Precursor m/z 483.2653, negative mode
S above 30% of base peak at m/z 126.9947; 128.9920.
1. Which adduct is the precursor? [M+Cl]-
2. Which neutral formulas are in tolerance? C24H45ClO5 (+0.8 ppm), C25H40F4O2 (-1.2 ppm), C28H39F3O (+1.3 ppm), C26H36N6O (+1.9 ppm), C22H44N2O5S (-2.7 ppm); 31 CHNOPSFCl formulas within 5 ppm
3. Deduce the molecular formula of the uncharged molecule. C26H36N6O
4. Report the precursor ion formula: C26H36ClN6O-
5. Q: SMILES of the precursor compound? O=C(NC1CCN(Cc2ccccc2)CC1)C1CCN(c2cncnc2N2CCCC2)CC1
6. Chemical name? N-(1-BENZYLPIPERIDIN-4-YL)-1-[4-(PYRROLIDIN-1-YL)PYRIMIDIN-5-YL]PIPERIDINE-4-CARBOXAMIDE
7. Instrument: Orbitrap ID-X
8. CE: NCE 60%
